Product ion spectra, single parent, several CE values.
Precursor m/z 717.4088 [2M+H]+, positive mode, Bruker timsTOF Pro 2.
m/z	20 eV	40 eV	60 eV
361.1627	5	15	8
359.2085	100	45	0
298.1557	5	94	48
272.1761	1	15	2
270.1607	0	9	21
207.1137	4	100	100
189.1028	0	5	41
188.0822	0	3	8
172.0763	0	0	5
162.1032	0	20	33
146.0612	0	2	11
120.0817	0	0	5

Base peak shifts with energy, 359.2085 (C19H27N4O3+) first, then 207.1137 (C11H15N2O2+) at the top of the ramp.
- Annotate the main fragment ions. 359.2085 C19H27N4O3+; 298.1557 C17H20N3O2+; 272.1761 C16H22N3O+; 270.1607 C16H20N3O+; 207.1137 C11H15N2O2+; 189.1028 C11H13N2O+; 162.1032 C9H12N3+; 146.0612 C9H8NO+
- From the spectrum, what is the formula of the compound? C19H26N4O3
- Structure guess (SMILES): Cc1c(NCc2noc(C3CCCCC3)n2)cccc1C(=O)NCCO
